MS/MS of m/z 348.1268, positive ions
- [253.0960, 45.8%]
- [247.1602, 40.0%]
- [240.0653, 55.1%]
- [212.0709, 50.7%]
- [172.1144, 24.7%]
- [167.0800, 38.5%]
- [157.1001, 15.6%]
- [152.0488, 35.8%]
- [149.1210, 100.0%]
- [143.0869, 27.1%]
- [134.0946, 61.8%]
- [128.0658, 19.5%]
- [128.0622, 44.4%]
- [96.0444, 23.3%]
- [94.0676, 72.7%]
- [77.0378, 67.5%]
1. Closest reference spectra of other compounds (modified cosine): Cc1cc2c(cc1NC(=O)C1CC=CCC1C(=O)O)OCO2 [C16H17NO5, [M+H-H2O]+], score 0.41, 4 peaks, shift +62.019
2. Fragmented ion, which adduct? [M+H]+
3. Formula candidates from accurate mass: C18H21NO4S (+1.1 ppm), C20H23Cl2N (-3.5 ppm), C12H24Cl2FN3O3 (+4.7 ppm), C11H18FN7O3S (+5.6 ppm), C22H13N5 (+7.0 ppm); 70 CHNOPSFCl formulas within 10 ppm
4. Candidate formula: C18H21NO4S
5. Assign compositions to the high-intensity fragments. 149.1210 C10H15N+, 77.0378 C6H5+
6. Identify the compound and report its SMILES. CC(C)c1ccc(N(C)S(=O)(=O)c2cccc(CC(=O)O)c2)cc1
7. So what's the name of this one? 2-(3-{methyl[4-(propan-2-yl)phenyl]sulfamoyl}phenyl)acetic acid
8. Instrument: Bruker timsTOF Pro 2
9. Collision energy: stepped 20/40/60 eV
10. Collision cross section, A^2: 252.2
